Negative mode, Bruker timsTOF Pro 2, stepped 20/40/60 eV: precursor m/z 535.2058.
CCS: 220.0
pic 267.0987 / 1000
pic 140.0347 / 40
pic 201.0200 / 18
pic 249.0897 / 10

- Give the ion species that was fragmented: [2M-H]-
- Formula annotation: C12H16N2O5
- What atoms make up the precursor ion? C24H31N4O10-
- Product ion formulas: 267.0987 C12H15N2O5-; 140.0347 C6H6NO3-
- Please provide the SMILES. Cc1noc(C)c1C(=O)N1CCOC(C)(C(=O)O)C1
